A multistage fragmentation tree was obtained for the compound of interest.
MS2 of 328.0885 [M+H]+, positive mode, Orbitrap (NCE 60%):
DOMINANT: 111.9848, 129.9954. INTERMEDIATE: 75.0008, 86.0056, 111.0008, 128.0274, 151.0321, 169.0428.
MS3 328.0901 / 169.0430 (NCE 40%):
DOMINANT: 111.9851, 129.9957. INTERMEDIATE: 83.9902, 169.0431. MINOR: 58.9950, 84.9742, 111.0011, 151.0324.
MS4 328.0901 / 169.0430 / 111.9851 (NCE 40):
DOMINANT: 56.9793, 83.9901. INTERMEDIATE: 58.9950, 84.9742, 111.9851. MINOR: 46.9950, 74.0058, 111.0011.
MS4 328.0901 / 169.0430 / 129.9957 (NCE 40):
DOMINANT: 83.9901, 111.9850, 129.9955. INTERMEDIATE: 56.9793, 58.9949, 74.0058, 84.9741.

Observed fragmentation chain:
C12H18N5O2S2+, minus C5H9N3OS gives C7H9N2OS+, minus C3H7N gives C4H2NOS+
1. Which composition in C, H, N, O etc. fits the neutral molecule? C12H17N5O2S2
2. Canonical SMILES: COCCc1nsc(NC(C)CNC(=O)c2ccsn2)n1
